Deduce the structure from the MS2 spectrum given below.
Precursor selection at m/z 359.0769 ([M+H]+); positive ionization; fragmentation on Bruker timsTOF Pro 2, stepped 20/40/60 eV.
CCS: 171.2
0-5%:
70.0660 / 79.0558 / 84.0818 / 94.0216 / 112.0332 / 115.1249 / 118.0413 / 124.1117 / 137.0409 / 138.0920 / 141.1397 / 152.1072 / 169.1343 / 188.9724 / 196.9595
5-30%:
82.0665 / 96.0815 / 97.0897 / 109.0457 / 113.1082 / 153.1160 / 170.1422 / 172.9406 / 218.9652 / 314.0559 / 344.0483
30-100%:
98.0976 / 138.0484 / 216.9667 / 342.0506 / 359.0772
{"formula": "C15H20BrFN2O2", "smiles": "CC(Oc1ccc(F)cc1Br)C(=O)N1CCC(N)CC1C", "name": "1-(4-amino-2-methylpiperidin-1-yl)-2-(2-bromo-4-fluorophenoxy)propan-1-one"}
